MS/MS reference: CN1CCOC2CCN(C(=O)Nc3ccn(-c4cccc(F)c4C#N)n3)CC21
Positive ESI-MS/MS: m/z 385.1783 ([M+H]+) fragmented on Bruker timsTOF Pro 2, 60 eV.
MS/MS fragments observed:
82.065|342, 88.076|467, 126.092|407, 128.107|609, 157.134|366, 174.047|531, 186.047|449, 229.053|1000
